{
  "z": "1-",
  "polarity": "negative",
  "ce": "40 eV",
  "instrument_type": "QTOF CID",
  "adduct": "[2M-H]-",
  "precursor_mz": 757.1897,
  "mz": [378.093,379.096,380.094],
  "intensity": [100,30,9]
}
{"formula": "C20H17N3O3S", "rdbe": "14"}
